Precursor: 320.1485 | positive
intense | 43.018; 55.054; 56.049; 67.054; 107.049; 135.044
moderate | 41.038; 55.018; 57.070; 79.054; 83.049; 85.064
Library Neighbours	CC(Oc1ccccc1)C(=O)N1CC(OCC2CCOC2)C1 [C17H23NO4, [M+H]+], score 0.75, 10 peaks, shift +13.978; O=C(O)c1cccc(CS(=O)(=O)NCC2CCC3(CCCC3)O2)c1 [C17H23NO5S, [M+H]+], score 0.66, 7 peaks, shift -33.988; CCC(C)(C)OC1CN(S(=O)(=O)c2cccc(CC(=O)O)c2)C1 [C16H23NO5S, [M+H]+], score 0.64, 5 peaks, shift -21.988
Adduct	[M+H]+
Formula	C17H21NO5
Smiles	O=C(C1COc2ccccc2O1)N1CC(OCC2CCOC2)C1
Instrument	Orbitrap ID-X
Collision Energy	60% (normalized)
